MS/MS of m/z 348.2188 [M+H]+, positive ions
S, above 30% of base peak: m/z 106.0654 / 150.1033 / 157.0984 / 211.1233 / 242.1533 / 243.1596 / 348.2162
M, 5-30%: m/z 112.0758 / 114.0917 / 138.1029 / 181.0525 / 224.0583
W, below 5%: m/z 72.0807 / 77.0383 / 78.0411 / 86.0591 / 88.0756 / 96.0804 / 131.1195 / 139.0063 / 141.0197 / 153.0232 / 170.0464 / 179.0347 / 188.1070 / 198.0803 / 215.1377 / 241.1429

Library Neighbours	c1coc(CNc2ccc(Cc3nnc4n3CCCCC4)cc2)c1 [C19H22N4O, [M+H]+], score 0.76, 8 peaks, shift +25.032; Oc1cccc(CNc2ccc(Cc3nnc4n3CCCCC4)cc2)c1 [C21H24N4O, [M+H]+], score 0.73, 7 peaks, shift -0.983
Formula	C21H25N5
Fragments	243.1596 C14H19N4+; 242.1533 C14H18N4+; 211.1233 C14H15N2+; 150.1033 C8H12N3+; 106.0654 C7H8N+
Smiles	Cc1ccncc1CNc1ccc(Cc2nnc3n2CCCCC3)cc1
Instrument	Bruker timsTOF Pro 2
Collision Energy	40 eV
Ccs	183.0
